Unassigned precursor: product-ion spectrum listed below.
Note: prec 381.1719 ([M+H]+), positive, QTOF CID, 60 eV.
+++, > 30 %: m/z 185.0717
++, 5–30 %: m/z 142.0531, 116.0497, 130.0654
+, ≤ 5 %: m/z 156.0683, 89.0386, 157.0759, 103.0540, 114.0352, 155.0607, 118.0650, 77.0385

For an [M+H]+ ion, the uncharged species has mass 381.1719 - 1.0073 = 380.1646 Da.
Of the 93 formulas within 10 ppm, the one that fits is C21H21FN4O2 (-0.6 ppm, RDBE 13).
Peak-by-peak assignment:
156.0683 C10H8N2+, loss of C11H14FN2O2
142.0531 C9H6N2+, loss of C12H16FN2O2
130.0654 C9H8N+, loss of C12H14FN3O2
116.0497 C8H6N+, loss of C13H16FN3O2
We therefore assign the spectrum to c1(C)cc(C(=O)N2CCC(Oc3ncccc3F)CC2)nn1-c1ccccc1, a compound of formula C21H21FN4O2.
